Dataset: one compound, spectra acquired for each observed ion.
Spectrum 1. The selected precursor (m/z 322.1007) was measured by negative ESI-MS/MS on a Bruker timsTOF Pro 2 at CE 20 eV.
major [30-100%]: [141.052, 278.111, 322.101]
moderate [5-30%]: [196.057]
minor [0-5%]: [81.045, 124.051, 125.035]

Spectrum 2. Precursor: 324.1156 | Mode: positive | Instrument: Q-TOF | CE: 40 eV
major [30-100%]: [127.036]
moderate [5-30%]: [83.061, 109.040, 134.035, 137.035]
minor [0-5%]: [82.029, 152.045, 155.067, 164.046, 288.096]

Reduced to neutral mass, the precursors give 323.1080 from 322.1007 as [M-H]-; 323.1083 from 324.1156 as [M+H]+.
- State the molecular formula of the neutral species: C15H15F2N3O3
- Assigned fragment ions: from the [M+H]+ precursor, 137.035 C6H5N2O2+, 134.035 C6H4N3O+, 127.036 C7H5F2+, 83.061 C4H7N2+, 82.029 C4H4NO+
- Candidate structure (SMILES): CC(CNC(=O)c1c(C(=O)O)cnn1C)c1cc(F)cc(F)c1
